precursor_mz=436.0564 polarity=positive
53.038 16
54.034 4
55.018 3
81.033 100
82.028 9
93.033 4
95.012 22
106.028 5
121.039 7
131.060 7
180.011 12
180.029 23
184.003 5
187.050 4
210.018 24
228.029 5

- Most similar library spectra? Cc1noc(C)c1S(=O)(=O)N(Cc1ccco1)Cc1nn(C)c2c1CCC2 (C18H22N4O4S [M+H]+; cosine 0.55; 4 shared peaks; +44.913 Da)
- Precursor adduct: [M+H]+
- Mass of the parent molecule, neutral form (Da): 435.0501
- Possible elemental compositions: C11H16F2N3O11P (+0.2 ppm), C16H11ClFN7O5 (-0.7 ppm), C24H15ClFNO2S (-1.1 ppm), C19H12F3N3O4S (-2.2 ppm), C12H12F2N7O7P (-2.9 ppm); 154 CHNOPSFCl formulas within 5 ppm
- Based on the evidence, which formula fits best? C19H12F3N3O4S
- Elemental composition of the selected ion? C19H13F3N3O4S+
- Which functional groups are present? amide, benzene ring, furan, thiazole, trifluoromethyl
- Enter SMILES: o1cccc1-c1cc(C(=O)N2CC(Oc3nc4c(C(F)(F)F)cccc4s3)C2)no1
- MS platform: Orbitrap ID-X
- Which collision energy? 60% (normalized)
